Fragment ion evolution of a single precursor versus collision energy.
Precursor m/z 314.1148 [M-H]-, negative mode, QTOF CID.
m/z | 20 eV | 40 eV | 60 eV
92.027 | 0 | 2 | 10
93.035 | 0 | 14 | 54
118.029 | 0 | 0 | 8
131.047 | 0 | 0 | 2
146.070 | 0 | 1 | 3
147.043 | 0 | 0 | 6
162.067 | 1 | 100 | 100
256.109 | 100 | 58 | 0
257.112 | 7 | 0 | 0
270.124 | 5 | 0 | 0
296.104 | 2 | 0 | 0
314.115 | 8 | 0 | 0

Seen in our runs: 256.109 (C14H14N3O2-) tops the low-energy scan, 162.067 (C8H8N3O-) tops the high-energy scan.
{"formula": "C16H17N3O4", "smiles": "Cc1c(C2CC2)n[nH]c1NC(=O)c1cccc(OCC(=O)O)c1", "name": "2-{3-[(3-cyclopropyl-4-methyl-1H-pyrazol-5-yl)carbamoyl]phenoxy}acetic acid"}
